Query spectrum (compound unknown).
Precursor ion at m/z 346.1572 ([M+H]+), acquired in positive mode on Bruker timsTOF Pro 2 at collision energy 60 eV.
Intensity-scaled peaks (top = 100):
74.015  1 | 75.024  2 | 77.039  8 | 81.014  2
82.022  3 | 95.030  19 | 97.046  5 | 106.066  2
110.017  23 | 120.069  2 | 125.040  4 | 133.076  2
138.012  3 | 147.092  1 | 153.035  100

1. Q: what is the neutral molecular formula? C18H20FN3O3
2. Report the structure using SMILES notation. COc1ccc(C(=O)NCc2cccc(N3CCOCC3)n2)c(F)c1
